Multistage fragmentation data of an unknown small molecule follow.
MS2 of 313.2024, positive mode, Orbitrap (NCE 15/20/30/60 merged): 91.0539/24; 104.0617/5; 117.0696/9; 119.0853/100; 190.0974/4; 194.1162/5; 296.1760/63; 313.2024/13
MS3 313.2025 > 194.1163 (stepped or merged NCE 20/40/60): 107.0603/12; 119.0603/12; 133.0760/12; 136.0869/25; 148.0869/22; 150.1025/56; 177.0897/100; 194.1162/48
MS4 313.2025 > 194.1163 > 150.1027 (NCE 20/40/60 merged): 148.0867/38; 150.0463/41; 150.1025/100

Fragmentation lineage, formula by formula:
C18H25N4O+ -(C9H11)-> C9H14N4O+ -(CH2NO)-> C8H12N3+
adduct	[M+H]+
formula	C18H24N4O
smiles	CCc1cccc(CNC2CCC(=O)NC2c2cnn(C)c2)c1
